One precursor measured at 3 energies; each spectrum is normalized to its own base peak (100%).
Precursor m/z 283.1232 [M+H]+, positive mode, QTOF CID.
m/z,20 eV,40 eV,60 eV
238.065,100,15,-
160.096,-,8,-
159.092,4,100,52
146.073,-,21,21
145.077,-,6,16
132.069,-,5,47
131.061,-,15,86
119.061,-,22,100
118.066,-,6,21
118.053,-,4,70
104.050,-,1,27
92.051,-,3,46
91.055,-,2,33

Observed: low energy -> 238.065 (C10H12N3O2S+) base peak; high energy -> 119.061 (C7H7N2+) base peak.
1. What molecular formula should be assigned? C12H18N4O2S
2. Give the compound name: {[(1-ethyl-1H-1,3-benzodiazol-2-yl)methyl]sulfamoyl}dimethylamine
3. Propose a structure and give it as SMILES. CCn1c(CNS(=O)(=O)N(C)C)nc2ccccc21
